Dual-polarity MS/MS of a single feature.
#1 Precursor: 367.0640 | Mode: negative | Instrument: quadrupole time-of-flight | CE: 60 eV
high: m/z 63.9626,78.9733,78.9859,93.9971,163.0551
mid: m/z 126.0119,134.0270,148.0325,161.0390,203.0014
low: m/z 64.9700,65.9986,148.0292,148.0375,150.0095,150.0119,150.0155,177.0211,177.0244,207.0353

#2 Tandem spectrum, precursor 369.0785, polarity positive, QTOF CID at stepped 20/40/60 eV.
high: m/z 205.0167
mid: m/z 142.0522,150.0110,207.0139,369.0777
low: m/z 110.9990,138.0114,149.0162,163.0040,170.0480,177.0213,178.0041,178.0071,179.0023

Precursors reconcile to 368.0713 from 367.0640 as [M-H]-, 368.0712 from 369.0785 as [M+H]+.
{"formula": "C15H17ClN4O3S", "fragments": "from the [M+H]+ precursor, 205.0167 C10H6ClN2O+, 110.9990 C6H4Cl+", "smiles": "n1(-c2ccc(Cl)cc2)cc(C(=O)N2CCC(NS(C)(=O)=O)C2)cn1"}
